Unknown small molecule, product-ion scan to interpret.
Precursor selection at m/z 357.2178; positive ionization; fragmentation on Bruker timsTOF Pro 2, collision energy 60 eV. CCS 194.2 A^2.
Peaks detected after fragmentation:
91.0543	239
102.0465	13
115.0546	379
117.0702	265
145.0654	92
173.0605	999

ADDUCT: [M+H]+
NEUTRAL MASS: 356.2100
PRECURSOR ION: C21H29N2O3+
FRAGMENTS: 173.0605 C11H9O2+; 117.0702 C9H9+; 115.0546 C9H7+
FORMULA: C21H28N2O3
SMILES: C1COCCC1N1CCN(C(=O)c2coc3cc(C)c(C)cc23)C(C)C1
NAME: (2R)-1-(5,6-dimethyl-1-benzofuran-3-carbonyl)-2-methyl-4-(oxan-4-yl)piperazine
